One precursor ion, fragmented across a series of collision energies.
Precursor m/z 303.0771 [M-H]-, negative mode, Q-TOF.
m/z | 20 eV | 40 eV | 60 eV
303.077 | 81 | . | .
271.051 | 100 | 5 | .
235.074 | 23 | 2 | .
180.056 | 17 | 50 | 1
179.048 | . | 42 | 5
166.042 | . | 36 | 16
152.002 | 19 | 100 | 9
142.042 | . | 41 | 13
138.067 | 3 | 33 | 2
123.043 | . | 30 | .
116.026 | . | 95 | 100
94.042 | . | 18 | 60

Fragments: 271.051 C12H8ClN6-; 235.074 C12H7N6-; 180.056 C11H6N3-; 166.042 C10H4N3-; 152.002 C6H3ClN3-; 142.042 C8H4N3-; 138.067 C6H8N3O-; 94.042 C4H4N3-
Formula: C13H13ClN6O
Smiles: COC1CN(c2ncc(C#N)cc2Cl)CC1c1c[nH]nn1
